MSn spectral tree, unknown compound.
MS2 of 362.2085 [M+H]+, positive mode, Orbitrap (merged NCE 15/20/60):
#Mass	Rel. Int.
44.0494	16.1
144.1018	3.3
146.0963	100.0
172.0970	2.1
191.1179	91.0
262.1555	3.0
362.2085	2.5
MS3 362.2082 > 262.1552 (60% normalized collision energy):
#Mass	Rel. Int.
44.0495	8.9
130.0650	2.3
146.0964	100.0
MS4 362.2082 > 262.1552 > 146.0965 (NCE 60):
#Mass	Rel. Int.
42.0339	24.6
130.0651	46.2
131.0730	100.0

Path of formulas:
C19H28N3O4+ -(C5H8O2)-> C14H20N3O2+ -(C4H8N2O2)-> C10H12N+
- Elemental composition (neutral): C19H27N3O4
- Exam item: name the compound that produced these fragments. Semagacestat
- Structure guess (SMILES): CC(NC(=O)C(O)C(C)C)C(=O)NC1C(=O)N(C)CCc2ccccc21
